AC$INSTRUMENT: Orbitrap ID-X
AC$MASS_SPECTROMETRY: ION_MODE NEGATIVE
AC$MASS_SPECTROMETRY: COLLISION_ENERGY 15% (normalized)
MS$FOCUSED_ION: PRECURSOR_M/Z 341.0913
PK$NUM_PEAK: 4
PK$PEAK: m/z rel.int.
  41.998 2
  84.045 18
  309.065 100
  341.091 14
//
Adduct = [M-H]-
Neutral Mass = 342.0982
Formula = C15H19ClN2O5
Fragments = 309.065 C14H14ClN2O4-, 84.045 C4H6NO-
Neutral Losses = CH4O (methanol) to 309.065
Smiles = COC(=O)CCCNC(=O)c1cnc(OC2CCOC2)c(Cl)c1
